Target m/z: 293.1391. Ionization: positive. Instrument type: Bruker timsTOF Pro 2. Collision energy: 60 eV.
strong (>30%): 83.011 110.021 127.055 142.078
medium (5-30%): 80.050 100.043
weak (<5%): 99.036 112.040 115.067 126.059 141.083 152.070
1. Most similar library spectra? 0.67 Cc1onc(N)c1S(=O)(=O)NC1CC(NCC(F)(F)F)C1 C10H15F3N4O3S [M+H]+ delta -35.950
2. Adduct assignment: [M+H]+
3. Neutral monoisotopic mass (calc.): 292.1311
4. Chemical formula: C12H16F4N4
5. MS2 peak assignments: 152.070 C6H9F3N+; 142.078 C6H9FN3+; 126.059 C6H7FN2+; 110.021 C3H3F3N+; 83.011 C2H2F3+; 80.050 C5H6N+
6. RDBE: 5
7. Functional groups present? secondary amine; pyrimidine; trifluoromethyl; aryl fluoride
8. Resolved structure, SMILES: FC(F)(F)CNC1CC(Nc2ncnc(CC)c2F)C1
9. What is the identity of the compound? N1-(6-ethyl-5-fluoropyrimidin-4-yl)-N3-(2,2,2-trifluoroethyl)cyclobutane-1,3-diamine
